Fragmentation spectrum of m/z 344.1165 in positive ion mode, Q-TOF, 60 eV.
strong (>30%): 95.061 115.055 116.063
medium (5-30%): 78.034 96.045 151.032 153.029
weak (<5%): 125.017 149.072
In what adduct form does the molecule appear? [M+H]+
Report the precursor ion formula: C18H19ClN3O2+
Proposed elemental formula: C18H18ClN3O2
IHD? 11
Which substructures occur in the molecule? amide, benzene ring, pyridine, aryl chloride
Give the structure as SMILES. C(=O)(CCNC(=O)C1(c2ccc(Cl)cc2)CC1)Nc1ccncc1
